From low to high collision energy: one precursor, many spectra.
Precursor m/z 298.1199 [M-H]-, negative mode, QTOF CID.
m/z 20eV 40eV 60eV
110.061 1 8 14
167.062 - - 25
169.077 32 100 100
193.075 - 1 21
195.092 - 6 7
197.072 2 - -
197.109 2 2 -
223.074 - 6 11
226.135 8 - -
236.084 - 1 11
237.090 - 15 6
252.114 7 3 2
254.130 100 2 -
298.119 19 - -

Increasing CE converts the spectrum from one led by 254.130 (C15H16N3O-) to one led by 169.077 (C11H9N2-).
{"fragments": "254.130 C15H16N3O-; 236.084 C14H10N3O-; 169.077 C11H9N2-; 167.062 C11H7N2-", "formula": "C16H17N3O3", "smiles": "Cc1nc(-c2ccccc2)ncc1C(=O)N(C)C(C)C(=O)O"}
